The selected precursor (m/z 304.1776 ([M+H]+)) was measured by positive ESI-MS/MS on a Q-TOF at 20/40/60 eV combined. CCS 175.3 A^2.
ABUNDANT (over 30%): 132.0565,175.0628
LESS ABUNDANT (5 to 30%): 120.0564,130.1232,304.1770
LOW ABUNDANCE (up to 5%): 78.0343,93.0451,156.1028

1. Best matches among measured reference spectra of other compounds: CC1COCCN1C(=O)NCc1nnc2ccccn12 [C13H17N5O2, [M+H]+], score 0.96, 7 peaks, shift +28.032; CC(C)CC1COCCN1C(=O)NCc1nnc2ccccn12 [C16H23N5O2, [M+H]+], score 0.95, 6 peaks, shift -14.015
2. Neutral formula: C15H21N5O2
3. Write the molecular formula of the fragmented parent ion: C15H22N5O2+
4. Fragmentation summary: 175.0628 C8H7N4O+; 132.0565 C7H6N3+; 130.1232 C7H16NO+; 120.0564 C6H6N3+; 93.0451 C5H5N2+
5. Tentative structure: C(C)C1(C)CN(C(=O)NCc2nnc3ccccn23)CCO1
